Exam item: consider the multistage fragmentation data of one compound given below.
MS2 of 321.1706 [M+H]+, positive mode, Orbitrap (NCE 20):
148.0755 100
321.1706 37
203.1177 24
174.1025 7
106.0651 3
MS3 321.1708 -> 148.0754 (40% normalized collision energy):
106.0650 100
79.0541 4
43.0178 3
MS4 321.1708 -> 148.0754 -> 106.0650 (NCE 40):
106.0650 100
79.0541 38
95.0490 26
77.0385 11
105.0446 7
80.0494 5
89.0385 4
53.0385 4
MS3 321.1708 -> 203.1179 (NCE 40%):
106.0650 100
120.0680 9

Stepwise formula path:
C19H21N4O+ -(C10H11N3)-> C9H10NO+ -(C2H2O)-> C7H8N+
C19H21N4O+ -(C7H6N2)-> C12H15N2O+
Formula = C19H20N4O
Smiles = CC(=O)Nc1ccc(CN2CC(n3cnc4ccccc43)C2)cc1
